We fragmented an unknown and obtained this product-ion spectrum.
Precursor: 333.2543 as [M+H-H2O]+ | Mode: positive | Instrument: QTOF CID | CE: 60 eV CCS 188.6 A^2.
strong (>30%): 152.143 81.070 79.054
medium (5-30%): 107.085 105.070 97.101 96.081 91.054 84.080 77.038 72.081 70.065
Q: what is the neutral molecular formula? C20H34N2O3
Write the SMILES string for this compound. CC1(C)CN(C(=O)CNC(=O)CCC2CCCC2)CC2(CCCC2)O1
